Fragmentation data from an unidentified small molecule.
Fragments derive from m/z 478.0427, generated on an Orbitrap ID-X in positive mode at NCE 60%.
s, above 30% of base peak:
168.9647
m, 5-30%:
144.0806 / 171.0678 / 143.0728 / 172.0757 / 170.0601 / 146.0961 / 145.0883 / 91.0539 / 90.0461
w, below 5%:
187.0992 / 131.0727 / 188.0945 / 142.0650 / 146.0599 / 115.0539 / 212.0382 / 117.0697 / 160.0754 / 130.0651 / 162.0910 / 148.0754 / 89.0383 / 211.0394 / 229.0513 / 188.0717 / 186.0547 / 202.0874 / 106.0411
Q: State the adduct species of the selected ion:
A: [M+H]+
Q: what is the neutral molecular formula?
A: C20H20BrN3O4S
Q: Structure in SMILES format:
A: c1cc(CNS(=O)(=O)c2cc(-c3c(C)noc3NC(C)=O)ccc2C)ccc1Br
Q: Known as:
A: N-[4-(3-{[(4-BROMOPHENYL)METHYL]SULFAMOYL}-4-METHYLPHENYL)-3-METHYL-1,2-OXAZOL-5-YL]ACETAMIDE
